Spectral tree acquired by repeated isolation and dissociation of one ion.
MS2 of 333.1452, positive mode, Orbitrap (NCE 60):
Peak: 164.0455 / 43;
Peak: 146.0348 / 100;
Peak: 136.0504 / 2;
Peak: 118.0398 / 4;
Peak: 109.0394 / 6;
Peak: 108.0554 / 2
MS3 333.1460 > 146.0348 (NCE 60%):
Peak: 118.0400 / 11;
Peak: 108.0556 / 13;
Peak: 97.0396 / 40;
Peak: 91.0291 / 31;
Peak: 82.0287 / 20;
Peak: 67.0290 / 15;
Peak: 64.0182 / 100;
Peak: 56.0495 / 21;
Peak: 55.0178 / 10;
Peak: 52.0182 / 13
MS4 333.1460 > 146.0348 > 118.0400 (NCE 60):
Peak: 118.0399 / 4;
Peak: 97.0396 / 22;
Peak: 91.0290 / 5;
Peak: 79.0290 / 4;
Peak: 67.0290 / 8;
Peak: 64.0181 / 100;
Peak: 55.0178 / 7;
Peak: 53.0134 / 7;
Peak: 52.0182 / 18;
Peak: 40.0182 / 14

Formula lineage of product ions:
C18H17N6O+ -(C11H13N3)-> C7H4N3O+ -(CO)-> C6H4N3+
Question: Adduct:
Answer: [M+H]+
Question: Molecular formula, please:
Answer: C18H16N6O
Question: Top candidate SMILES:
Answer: c1ccc(-n2nc(C)cc2C)cc1NC(=O)c1cnn2cccnc12
